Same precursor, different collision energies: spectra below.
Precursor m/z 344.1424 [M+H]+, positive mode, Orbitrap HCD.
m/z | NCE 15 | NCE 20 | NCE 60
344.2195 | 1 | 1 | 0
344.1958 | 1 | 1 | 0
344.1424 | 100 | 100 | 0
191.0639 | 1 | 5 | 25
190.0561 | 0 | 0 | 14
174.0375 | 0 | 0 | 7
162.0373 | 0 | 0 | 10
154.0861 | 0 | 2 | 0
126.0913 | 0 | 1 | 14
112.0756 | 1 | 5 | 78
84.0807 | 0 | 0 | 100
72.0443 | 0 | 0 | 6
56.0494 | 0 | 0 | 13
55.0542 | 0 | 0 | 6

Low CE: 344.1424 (C18H22N3O2S+) most intense. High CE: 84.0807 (C5H10N+) most intense.
FORMULA: C18H21N3O2S
SMILES: CC(=O)N1CCC(C(=O)NCc2ccnc(-c3cccs3)c2)CC1
